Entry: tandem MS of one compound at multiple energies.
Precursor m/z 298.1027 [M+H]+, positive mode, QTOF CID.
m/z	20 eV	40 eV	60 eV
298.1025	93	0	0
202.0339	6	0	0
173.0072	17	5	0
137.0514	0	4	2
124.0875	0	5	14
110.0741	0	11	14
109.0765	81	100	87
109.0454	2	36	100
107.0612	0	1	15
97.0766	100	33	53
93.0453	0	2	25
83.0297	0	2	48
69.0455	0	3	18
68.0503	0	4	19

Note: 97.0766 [C5H9N2+] is the top peak at low CE, replaced by 109.0454 [C7H6F+] once the energy is high.
1. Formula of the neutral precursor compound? C13H16FN3O2S
2. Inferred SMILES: Cc1ccc(S(=O)(=O)NCc2c(C)n[nH]c2C)cc1F
